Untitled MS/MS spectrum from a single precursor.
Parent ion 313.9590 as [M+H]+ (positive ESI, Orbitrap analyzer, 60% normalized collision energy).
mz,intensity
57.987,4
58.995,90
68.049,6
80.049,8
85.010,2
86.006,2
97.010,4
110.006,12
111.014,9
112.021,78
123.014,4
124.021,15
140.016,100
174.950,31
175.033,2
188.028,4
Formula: C10H8BrN3O2S. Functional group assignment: thiazole, pyrimidine, aryl bromide. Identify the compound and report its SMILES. Brc1cnc(OC2(c3nccs3)COC2)nc1.
